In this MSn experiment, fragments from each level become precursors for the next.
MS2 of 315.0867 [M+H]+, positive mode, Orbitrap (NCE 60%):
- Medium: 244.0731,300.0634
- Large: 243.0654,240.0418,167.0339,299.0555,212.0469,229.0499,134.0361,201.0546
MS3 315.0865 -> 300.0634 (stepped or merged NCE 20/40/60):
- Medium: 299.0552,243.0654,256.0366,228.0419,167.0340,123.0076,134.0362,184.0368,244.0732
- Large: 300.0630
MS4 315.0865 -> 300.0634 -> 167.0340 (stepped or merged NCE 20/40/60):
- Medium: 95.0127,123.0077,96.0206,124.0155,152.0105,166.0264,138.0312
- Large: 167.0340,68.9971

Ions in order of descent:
C17H15O6+ -(CH3)-> C16H12O6+
{"formula": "C17H14O6", "smiles": "COc1ccc(-c2coc3cc(O)c(OC)cc3c2=O)cc1O", "name": "Odoratin", "main_family": "Fabaceae"}
